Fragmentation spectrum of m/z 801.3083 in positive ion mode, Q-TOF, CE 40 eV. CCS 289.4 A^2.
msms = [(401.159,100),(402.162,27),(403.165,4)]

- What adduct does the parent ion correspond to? [2M+H]+
- Deduce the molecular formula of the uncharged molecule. C21H19F3N4O
- Proposed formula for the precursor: C42H39F6N8O2+
- Key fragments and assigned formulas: 401.159 C21H20F3N4O+
- IHD? 13
